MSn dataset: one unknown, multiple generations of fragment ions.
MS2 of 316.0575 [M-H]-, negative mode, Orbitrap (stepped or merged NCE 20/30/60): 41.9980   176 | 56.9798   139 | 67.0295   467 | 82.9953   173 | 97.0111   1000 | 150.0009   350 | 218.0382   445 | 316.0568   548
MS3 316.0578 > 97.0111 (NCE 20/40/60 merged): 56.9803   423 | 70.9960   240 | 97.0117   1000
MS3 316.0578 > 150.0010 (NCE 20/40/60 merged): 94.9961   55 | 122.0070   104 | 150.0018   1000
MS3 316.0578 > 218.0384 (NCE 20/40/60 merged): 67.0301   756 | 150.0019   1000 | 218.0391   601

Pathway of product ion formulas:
C15H14N3OS2- -(C10H9N3OS)-> C5H5S-
C15H14N3OS2- -(C8H10N2S)-> C7H4NOS-
C15H14N3OS2- -(C5H6S)-> C10H8N3OS-
Formula	C15H15N3OS2
Smiles	Cc1csc(C(=O)NCC(c2ccsc2)n2cccn2)c1
